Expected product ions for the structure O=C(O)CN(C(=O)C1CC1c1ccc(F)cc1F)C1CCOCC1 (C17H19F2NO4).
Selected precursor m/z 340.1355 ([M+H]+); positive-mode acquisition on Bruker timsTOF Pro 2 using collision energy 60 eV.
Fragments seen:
101.0203/0.020,107.0296/0.038,123.0230/0.035,127.0357/0.900,133.0451/1.000,143.0295/0.261,151.0356/0.327,153.0515/0.310,163.0357/0.808,180.0385/0.041,181.0460/0.037,191.0419/0.120
CCS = 175.8
